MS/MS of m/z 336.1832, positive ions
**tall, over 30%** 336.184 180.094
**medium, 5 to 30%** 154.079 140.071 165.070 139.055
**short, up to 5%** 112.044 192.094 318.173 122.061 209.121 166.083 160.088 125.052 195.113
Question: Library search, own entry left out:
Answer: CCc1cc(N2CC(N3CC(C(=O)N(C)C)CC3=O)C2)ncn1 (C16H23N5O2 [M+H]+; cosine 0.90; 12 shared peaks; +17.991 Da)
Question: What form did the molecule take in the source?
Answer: [M+H]+
Question: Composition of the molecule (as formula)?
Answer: C16H22FN5O2
Question: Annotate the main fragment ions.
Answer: 318.173 C16H21FN5O+, 209.121 C10H14FN4+, 192.094 C10H11FN3+, 180.094 C9H11FN3+, 154.079 C7H9FN3+, 140.071 C7H10NO2+, 112.044 C5H5FN2+
Question: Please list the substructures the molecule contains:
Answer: amide; lactam; pyrimidine; aryl fluoride
Question: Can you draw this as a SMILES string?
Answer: CCc1ncnc(N2CC(N3CC(C(=O)N(C)C)CC3=O)C2)c1F
Question: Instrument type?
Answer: Bruker timsTOF Pro 2
Question: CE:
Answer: stepped 20/40/60 eV
Question: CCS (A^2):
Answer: 181.3
